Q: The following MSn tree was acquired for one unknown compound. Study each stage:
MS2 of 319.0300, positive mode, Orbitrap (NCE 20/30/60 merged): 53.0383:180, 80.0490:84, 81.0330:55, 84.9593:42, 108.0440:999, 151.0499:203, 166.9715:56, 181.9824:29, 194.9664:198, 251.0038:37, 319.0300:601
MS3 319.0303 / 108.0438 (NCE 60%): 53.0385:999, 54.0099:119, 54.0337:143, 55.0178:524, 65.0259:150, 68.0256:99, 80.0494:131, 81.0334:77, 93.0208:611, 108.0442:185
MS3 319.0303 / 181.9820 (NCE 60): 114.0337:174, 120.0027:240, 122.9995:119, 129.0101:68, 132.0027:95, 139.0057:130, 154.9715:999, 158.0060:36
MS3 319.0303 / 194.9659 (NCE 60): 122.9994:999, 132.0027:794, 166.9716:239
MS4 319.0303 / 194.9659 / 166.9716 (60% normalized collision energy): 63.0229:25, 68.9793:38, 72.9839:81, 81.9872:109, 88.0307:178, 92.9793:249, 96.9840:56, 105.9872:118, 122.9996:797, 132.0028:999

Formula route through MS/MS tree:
C15H12ClN2O2S+, minus C9H6ClNOS gives C6H6NO+
C15H12ClN2O2S+, minus C7H7NO2 gives C8H5ClNS+
C15H12ClN2O2S+, minus C6H8N2O gives C9H4ClOS+, minus CO gives C8H4ClS+
Note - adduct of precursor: [M+H]+. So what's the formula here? C15H11ClN2O2S. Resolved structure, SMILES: CC(=NNC(=O)c1sc2ccccc2c1Cl)c1ccco1.
